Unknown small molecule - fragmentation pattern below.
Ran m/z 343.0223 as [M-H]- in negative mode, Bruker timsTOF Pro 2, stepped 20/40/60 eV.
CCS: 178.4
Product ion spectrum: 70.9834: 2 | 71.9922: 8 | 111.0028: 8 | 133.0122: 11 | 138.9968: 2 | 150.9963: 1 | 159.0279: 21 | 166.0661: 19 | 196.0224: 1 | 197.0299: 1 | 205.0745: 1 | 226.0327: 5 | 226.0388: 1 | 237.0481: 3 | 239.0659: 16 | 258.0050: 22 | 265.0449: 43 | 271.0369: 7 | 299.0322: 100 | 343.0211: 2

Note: [M-H]- assumed; M = 343.0223 + 1.0073 = 344.0296 Da.
Filtering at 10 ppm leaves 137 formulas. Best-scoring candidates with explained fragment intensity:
C9H18ClN4O2PS2 -0.5 ppm, 100%
C13H13FN2O4S2 -1.5 ppm, 98%
C16H12N2O3S2 +1.9 ppm, 100%
C11H13ClF3N2O3P -2.5 ppm, 96%
Result: C16H12N2O3S2 (+1.9 ppm, RDBE 12). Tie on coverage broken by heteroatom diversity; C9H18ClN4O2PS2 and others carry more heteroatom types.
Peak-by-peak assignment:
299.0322 C15H11N2OS2-, loss of carbon dioxide (CO2)
271.0369 C14H11N2S2-, loss of C2O3
159.0279 C10H7S-, loss of C6H4N2O3S
111.0028 C4H3N2S-, loss of C12H8O3S
Matched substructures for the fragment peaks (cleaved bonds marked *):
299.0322 *c1csc(CNC(=O)c2sccc2-c2ccccc2)n1
159.0279 *c1sccc1-c1ccccc1
111.0028 *NCc1nc(*)cs1
The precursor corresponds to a C16H12N2O3S2 species with structure O=C(O)c1csc(CNC(=O)c2sccc2-c2ccccc2)n1.
